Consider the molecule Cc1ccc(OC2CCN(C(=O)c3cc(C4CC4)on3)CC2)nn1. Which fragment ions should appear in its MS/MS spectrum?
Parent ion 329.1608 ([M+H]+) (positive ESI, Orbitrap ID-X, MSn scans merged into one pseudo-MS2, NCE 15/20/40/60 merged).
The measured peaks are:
(41.039, 116) [C3H5+],
(53.039, 93) [C4H5+],
(55.054, 149) [C4H7+],
(67.054, 377) [C5H7+],
(69.033, 613) [C4H5O+],
(82.065, 68) [C5H8N+],
(110.060, 156) [C6H8NO+],
(111.055, 159) [C5H7N2O+],
(136.039, 140) [C7H6NO2+],
(154.050, 510),
(165.066, 747) [C8H9N2O2+],
(219.113, 1000) [C12H15N2O2+]
